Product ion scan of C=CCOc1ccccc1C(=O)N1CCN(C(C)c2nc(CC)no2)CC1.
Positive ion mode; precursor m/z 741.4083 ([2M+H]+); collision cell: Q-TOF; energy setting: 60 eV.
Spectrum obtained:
+++ (> 30 %): 161.0593 273.1606 | ++ (5–30 %): 133.0299 | + (≤ 5 %): 69.0567 71.0726 115.0562 117.0718 133.0663 139.0884 182.0963 232.1254
